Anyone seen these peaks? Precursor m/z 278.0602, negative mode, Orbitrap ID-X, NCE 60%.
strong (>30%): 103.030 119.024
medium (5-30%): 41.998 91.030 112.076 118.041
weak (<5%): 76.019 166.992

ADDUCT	[M-H]-
FORMULA	C12H13N3O3S
SMILES	N#Cc1cncc(S(=O)(=O)NC(=O)C2CCCC2)c1
